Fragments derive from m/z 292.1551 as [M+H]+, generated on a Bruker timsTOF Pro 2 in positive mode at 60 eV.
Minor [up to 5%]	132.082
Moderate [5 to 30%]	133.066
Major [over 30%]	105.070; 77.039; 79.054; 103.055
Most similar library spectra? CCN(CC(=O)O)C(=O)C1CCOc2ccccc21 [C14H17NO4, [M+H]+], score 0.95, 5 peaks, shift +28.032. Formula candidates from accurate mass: C16H21NO4 (+2.6 ppm), C14H26FNS2 (-4.3 ppm), C11H19F2N5O2 (-9.8 ppm); 18 CHNOPSFCl formulas within 10 ppm. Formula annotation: C16H21NO4. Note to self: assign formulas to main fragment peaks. 105.070 C8H9+, 103.055 C8H7+, 77.039 C6H5+. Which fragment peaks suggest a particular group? 77.039 = phenyl. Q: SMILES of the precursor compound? Cc1cccc(C(=O)N(CC(=O)O)C2CCOCC2)c1C.
